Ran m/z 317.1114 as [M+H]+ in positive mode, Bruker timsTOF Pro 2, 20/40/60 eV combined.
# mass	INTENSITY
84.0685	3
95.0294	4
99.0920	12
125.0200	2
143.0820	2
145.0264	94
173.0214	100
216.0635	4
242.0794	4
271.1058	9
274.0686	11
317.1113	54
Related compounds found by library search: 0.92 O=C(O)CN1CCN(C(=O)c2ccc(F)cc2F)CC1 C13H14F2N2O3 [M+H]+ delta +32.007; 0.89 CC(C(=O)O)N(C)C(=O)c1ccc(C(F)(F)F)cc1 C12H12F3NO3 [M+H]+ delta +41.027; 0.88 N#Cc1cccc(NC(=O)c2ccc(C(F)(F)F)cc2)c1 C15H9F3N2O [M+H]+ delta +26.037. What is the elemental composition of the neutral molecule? C14H15F3N2O3. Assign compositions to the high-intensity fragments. 274.0686 C12H11F3NO3+, 271.1058 C13H14F3N2O+, 173.0214 C8H4F3O+, 145.0264 C7H4F3+, 99.0920 C5H11N2+. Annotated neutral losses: CH2O2 (formic acid (or H2O + CO)) to 271.1058. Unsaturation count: 7. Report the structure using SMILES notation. C(=O)(c1cccc(C(F)(F)F)c1)N1CCN(CC(=O)O)CC1.
